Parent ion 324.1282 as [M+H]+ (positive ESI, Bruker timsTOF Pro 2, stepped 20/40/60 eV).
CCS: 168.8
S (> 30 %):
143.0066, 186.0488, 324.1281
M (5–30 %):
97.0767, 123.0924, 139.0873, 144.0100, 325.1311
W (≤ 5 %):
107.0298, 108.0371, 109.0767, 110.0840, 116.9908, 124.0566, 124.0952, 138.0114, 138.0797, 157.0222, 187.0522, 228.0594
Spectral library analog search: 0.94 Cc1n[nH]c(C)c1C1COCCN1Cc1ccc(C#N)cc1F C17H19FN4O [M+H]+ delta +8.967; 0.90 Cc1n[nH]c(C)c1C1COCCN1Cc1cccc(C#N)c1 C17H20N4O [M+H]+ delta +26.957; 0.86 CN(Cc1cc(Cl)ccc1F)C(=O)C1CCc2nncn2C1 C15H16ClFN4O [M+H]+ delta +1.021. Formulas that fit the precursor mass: C8H21Cl2F2N7 (+1.8 ppm), C16H19ClFN3O (+2.6 ppm), C17H14FN5O (+8.3 ppm), C13H19F2NO6 (+8.9 ppm), C11H21F4NO3S (+9.6 ppm); 44 CHNOPSFCl formulas within 10 ppm. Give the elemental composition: C16H19ClFN3O. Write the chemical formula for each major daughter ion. 228.0594 C11H12ClFNO+; 186.0488 C9H10ClFN+; 143.0066 C7H5ClF+; 139.0873 C7H11N2O+; 108.0371 C7H5F+; 107.0298 C7H4F+; 97.0767 C5H9N2+. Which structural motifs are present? tertiary amine, benzene ring, morpholine, pyrazole, aryl fluoride, aryl chloride. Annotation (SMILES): Cc1n[nH]c(C)c1C1COCCN1Cc1cc(F)ccc1Cl.
